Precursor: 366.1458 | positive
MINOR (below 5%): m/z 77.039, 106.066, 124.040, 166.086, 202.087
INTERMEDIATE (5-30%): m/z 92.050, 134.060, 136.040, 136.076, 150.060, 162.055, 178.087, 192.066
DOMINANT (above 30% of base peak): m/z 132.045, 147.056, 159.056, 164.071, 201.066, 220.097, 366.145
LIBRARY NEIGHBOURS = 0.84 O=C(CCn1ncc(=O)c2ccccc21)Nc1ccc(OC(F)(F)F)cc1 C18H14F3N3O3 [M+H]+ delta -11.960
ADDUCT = [M+H]+
CANDIDATE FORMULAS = C10H20FN9O3S (-2.4 ppm), C10H23ClF3N7S (+2.5 ppm), C20H19N3O4 (+2.6 ppm), C12H20F5N3O4 (+3.1 ppm); 85 CHNOPSFCl formulas within 10 ppm
FORMULA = C20H19N3O4
GROUPS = amide; benzene ring
SMILES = O=C(CCn1ncc(=O)c2ccccc21)Nc1ccc2c(c1)OCCCO2
INSTRUMENT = Bruker timsTOF Pro 2
COLLISION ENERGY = 20/40/60 eV combined
CCS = 189.1
